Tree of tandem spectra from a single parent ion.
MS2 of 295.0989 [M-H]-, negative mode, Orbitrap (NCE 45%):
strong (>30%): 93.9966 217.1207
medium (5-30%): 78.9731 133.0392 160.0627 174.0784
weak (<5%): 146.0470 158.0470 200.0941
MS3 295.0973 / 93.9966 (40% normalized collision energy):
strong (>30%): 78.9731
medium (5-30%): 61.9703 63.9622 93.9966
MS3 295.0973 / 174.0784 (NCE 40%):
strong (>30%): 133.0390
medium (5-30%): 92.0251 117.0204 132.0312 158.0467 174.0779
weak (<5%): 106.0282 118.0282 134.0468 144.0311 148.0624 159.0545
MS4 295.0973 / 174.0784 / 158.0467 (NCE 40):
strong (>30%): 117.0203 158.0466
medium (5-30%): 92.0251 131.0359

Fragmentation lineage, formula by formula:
C11H15N6O2S-, minus C10H11N5 gives CH4NO2S-
C11H15N6O2S-, minus C3H7NO2S gives C8H8N5-, minus CH4 gives C7H4N5-
Formula: C11H16N6O2S
Smiles: CC1CN(c2ncnc3nc[nH]c23)CCN1S(C)(=O)=O
Name: 6-[(3S)-4-methanesulfonyl-3-methylpiperazin-1-yl]-7H-purine
